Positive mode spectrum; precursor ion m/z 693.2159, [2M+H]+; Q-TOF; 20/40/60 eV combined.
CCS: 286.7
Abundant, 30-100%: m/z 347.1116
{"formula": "C17H13F3N4O", "fragments": "347.1116 C17H14F3N4O+"}
